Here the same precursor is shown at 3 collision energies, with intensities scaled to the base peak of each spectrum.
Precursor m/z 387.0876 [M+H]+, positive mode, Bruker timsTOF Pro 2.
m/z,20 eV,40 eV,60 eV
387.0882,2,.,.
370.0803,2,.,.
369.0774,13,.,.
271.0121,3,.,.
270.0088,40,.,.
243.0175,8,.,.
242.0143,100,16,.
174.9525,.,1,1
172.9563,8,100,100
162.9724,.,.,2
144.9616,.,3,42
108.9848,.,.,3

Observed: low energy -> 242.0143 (C11H10Cl2NO+) base peak; high energy -> 172.9563 (C7H3Cl2O+) base peak.
1. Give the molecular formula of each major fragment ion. 369.0774 C17H19Cl2N2O3+, 270.0088 C12H10Cl2NO2+, 242.0143 C11H10Cl2NO+, 172.9563 C7H3Cl2O+, 144.9616 C6H3Cl2+
2. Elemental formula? C17H20Cl2N2O4
3. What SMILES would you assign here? CCC(CNC(=O)C1CCCN1C(=O)c1cc(Cl)cc(Cl)c1)C(=O)O
